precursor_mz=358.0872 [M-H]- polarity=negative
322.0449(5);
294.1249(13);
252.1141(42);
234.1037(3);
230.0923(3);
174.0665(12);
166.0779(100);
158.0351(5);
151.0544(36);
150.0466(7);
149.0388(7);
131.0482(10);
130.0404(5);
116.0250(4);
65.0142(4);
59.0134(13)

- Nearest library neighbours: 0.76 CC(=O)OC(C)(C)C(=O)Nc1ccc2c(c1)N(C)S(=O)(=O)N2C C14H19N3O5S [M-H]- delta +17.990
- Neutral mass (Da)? 359.0951
- Proposed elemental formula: C14H18FN3O5S
- Label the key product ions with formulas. 294.1249 C14H17FN3O3-, 252.1141 C12H15FN3O2-, 174.0665 C9H8N3O-, 166.0779 C8H9FN3-, 59.0134 C2H3O2-
- Neutral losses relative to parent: O2S (sulfur dioxide) to 294.1249
- Rings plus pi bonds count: 7
- Proposed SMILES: S1(=O)(=O)N(C)c2cc(F)c(NC(=O)C(C)(C)OC(C)=O)cc2N1C
- MS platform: Orbitrap ID-X, MSn scans merged into one pseudo-MS2
- Collision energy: merged NCE 15/20/40/60
